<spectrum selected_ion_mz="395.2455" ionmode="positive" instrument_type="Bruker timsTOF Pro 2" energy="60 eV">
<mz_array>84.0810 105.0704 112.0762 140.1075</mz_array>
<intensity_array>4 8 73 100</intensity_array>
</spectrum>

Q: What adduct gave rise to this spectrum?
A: [M+H]+
Q: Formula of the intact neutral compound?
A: C23H30N4O2
Q: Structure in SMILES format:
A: O=C(N1CCc2c(ncn2CCc2ccccc2)C1)C1(N2CCOCC2)CCC1
